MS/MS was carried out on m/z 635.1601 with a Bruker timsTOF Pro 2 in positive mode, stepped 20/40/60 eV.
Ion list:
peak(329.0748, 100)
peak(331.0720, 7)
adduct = [2M+Na]+
formula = C12H16F2N2O3S
precursor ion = C24H32F4N4NaO6S2+
